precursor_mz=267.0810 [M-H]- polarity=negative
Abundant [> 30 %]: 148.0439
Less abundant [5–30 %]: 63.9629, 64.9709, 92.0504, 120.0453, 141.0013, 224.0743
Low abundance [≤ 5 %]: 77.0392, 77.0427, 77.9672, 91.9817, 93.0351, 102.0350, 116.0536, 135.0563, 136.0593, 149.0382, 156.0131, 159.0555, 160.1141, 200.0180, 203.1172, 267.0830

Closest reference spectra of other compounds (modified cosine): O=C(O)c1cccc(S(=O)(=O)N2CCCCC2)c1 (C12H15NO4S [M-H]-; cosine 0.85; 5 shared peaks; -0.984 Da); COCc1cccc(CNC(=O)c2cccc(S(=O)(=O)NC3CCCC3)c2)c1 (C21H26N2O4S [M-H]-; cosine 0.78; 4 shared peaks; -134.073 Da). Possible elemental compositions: C12H16N2O3S (+0.4 ppm), C10H10F2N6O (-0.5 ppm), C9H17FN2O4S (-3.8 ppm), C11H21ClO3S (-6.4 ppm); 30 CHNOPSFCl formulas within 10 ppm. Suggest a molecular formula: C12H16N2O3S. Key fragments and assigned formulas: 148.0439 C5H10NO2S-; 141.0013 C6H5O2S-; 92.0504 C6H6N-; 64.9709 HO2S-; 63.9629 O2S-. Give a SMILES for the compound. C(NS(=O)(=O)c1cccc(C(N)=O)c1)C1CC1C. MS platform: Bruker timsTOF Pro 2. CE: 40 eV. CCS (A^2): 163.6.
